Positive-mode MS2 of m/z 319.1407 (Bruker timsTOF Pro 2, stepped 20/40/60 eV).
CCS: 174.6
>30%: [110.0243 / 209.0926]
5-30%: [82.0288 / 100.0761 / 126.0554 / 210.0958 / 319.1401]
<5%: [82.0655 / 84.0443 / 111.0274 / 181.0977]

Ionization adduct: [M+H]+. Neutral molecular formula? C15H18N4O4. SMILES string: Cc1cc(C(=O)N2CCOC(C)C2c2nc(C3CC3)no2)on1.
